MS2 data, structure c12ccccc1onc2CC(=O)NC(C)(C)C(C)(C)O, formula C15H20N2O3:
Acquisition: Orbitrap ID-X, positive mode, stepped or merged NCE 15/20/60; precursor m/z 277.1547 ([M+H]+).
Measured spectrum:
55.0543 40 C4H7+
83.0855 26 C6H11+
95.0492 6
100.1121 12 C6H14N+
104.0496 10 C7H6N+
105.0336 3
132.0446 11 C8H6NO+
133.0286 5
150.0552 30
160.0394 19 C9H6NO2+
177.0658 94 C9H9N2O2+
259.1440 100 C15H19N2O2+
277.1549 5 C15H21N2O3+
